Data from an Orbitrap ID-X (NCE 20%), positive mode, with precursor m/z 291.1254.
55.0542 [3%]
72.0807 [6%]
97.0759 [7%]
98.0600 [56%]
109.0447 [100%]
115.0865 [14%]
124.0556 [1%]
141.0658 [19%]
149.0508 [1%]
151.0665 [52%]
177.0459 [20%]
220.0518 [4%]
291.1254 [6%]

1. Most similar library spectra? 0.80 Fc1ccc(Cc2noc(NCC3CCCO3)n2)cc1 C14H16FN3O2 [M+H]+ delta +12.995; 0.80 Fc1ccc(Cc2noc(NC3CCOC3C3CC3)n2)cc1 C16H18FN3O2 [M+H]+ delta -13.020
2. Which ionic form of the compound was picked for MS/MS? [M+H]+
3. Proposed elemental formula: C14H15FN4O2
4. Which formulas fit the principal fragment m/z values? 177.0459 C9H6FN2O+, 151.0665 C8H8FN2+, 115.0865 C5H11N2O+, 109.0447 C7H6F+, 98.0600 C5H8NO+
5. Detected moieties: urea; benzene ring; pyrrolidine; aryl fluoride
6. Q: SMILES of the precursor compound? O=C(Nc1nc(Cc2ccc(F)cc2)no1)N1CCCC1
